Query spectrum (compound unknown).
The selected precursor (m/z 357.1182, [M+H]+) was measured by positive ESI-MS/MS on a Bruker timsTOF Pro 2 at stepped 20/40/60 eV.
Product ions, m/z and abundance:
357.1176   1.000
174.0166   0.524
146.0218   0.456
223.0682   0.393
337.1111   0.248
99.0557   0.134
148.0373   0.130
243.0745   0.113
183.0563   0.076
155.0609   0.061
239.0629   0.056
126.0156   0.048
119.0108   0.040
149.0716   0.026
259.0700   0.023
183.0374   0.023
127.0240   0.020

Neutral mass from [M+H]+: 357.1182 - 1.0073 = 356.1109 Da.
Of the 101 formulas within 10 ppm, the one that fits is C15H15F3N4O3 (+3.6 ppm, RDBE 9).
MS2 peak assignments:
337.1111 C15H15F2N4O3+, loss of hydrogen fluoride (FH)
243.0745 C11H10F3N2O+, loss of C4H6N2O2
223.0682 C11H9F2N2O+, loss of C4H7FN2O2
174.0166 C7H3F3NO+, loss of C8H13N3O2
148.0373 C6H5F3N+, loss of C9H11N3O3
146.0218 C6H3F3N+, loss of C9H13N3O3
99.0557 C4H7N2O+, loss of C11H9F3N2O2
Pieces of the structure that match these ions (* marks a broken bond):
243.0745 *C1CN(C(=O)c2ccncc2C(F)(F)F)CC1*
174.0166 *C(=O)c1ccncc1C(F)(F)F
148.0373 *c1ccncc1C(F)(F)F
146.0218 *c1ccncc1C(F)(F)F
It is (3R,4R)-4-[(1-methyl-1H-pyrazol-4-yl)oxy]-1-[3-(trifluoromethyl)pyridine-4-carbonyl]pyrrolidin-3-ol, C15H15F3N4O3; SMILES string N1(C(=O)c2ccncc2C(F)(F)F)CC(O)C(Oc2cnn(C)c2)C1.
